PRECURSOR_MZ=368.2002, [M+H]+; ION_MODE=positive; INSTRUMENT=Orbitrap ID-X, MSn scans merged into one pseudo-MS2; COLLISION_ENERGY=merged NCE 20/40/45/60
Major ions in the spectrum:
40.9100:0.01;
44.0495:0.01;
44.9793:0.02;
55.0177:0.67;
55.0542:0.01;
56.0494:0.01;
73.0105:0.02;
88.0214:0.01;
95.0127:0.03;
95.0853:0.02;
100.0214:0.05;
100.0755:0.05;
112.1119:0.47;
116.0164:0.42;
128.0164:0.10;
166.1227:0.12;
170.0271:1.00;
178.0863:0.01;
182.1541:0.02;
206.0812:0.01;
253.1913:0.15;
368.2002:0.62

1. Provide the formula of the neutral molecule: C18H29N3O3S
2. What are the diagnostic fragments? 100.0755 = methylene-morpholinium
3. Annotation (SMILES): C1CN(CCC2CCN(C(=O)CCn3c(C)csc3=O)CC2)CCO1
